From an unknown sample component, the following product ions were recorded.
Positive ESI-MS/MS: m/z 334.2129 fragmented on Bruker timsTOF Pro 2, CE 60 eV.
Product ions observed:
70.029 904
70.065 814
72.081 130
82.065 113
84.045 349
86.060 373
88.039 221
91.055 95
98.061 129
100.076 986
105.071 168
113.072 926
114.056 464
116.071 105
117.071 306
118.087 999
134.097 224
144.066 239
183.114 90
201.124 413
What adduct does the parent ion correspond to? [M+H]+. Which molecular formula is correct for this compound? C18H27N3O3. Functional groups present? alcohol, tertiary amine, urea, benzene ring, morpholine. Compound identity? (3R)-3-(hydroxymethyl)-N-[2-(1,2,3,4-tetrahydroisoquinolin-2-yl)propyl]morpholine-4-carboxamide. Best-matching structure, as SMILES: CC(CNC(=O)N1CCOCC1CO)N1CCc2ccccc2C1.
